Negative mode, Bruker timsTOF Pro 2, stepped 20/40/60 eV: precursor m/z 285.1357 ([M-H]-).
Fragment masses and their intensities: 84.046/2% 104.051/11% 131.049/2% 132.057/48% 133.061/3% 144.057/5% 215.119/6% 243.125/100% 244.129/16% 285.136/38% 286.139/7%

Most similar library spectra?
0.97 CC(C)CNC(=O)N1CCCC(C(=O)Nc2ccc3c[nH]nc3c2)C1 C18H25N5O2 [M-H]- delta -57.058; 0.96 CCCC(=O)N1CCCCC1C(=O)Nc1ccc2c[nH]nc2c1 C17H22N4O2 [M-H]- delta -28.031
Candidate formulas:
C15H18N4O2 (0.0 ppm), C12H22ClF3N2 (+2.2 ppm), C14H22O6 (+4.7 ppm); 25 CHNOPSFCl formulas within 10 ppm
Elemental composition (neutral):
C15H18N4O2
In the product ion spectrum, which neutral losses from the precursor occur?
C2H2O (ketene) to 243.125
Functional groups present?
amide, benzene ring, piperidine, pyrazole
Putative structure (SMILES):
CC(=O)N1CCCC(C(=O)Nc2ccc3c[nH]nc3c2)C1
